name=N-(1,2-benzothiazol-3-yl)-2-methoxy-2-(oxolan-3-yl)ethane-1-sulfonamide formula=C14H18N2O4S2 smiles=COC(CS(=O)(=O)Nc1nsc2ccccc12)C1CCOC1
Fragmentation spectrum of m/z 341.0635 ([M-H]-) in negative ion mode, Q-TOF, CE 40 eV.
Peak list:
102.034 15
120.999 4
134.007 5
148.010 100
149.017 34
211.971 7
309.036 32
341.063 9
Collision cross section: 176.8
